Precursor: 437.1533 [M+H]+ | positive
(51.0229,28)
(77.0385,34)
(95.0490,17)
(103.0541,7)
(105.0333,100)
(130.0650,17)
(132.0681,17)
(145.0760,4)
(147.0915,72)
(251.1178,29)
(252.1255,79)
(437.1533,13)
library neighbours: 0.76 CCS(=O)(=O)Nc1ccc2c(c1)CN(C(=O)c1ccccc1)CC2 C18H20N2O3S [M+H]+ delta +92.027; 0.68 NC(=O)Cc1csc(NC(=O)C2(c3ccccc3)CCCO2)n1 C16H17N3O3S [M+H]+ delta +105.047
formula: C24H24N2O4S
precursor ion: C24H25N2O4S+
fragments: 147.0915 C9H11N2+; 105.0333 C7H5O+; 77.0385 C6H5+
rdbe: 14
groups: amide, aniline nitrogen, sulfonamide, benzene ring
smiles: O=C(c1ccccc1)N1CCCc2cc(NS(=O)(=O)CCOc3ccccc3)ccc21
instrument: Orbitrap ID-X, MSn scans merged into one pseudo-MS2
collision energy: merged NCE 20/30/40/60
